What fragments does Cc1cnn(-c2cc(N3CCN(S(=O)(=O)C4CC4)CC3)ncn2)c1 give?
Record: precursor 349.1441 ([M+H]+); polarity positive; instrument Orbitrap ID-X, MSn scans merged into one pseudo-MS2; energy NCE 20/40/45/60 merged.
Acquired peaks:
    Peak m/z    rel. int.
     349.144          100
     202.109           13
     188.093           17
     176.093           80
     132.055            7
     105.045            8
      83.060           10
      67.029           14
